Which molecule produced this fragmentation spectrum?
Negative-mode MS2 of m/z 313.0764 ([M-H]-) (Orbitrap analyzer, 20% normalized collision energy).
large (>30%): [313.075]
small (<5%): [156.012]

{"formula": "C15H14N4O2S", "name": "sulfaphenazole", "smiles": "Nc1ccc(S(=O)(=O)Nc2ccnn2-c2ccccc2)cc1"}
